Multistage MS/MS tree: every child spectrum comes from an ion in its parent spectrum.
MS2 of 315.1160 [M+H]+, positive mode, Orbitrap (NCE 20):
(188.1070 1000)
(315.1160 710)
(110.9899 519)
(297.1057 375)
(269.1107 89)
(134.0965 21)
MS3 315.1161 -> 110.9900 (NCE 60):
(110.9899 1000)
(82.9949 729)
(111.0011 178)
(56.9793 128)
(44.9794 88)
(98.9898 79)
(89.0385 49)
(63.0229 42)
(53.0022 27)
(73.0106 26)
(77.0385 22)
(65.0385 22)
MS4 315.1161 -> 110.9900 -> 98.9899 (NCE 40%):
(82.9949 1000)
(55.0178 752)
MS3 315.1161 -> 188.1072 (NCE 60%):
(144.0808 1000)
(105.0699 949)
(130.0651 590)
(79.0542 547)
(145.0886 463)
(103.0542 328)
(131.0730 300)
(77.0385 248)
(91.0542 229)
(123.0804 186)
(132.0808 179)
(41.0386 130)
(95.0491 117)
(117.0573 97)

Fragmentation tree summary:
C17H19N2O2S+ -(C12H16N2O)-> C5H3OS+ -(C)-> C4H3OS+
C17H19N2O2S+ -(C5H5NOS)-> C12H14NO+
1. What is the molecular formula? C17H18N2O2S
2. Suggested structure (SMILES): Cc1cc(C)cc(N2CCC(NC(=O)c3cccs3)C2=O)c1
